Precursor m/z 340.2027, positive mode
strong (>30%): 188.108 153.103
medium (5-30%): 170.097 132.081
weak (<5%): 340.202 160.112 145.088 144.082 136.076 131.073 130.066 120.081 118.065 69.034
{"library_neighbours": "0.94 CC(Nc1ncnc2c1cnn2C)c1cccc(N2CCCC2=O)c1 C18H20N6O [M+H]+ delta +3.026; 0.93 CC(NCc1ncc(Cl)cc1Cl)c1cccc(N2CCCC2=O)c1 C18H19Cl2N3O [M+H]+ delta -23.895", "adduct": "[M+H]+", "formula": "C20H25N3O2", "fragments": "188.108 C12H14NO+, 170.097 C12H12N+, 153.103 C8H13N2O+, 144.082 C10H10N+, 136.076 C8H10NO+, 132.081 C9H10N+, 120.081 C8H10N+, 118.065 C8H8N+", "smiles": "CC(NCc1noc2c1CCCC2)c1cccc(N2CCCC2=O)c1", "instrument": "Bruker timsTOF Pro 2", "collision_energy": "stepped 20/40/60 eV", "ccs": "182.1"}
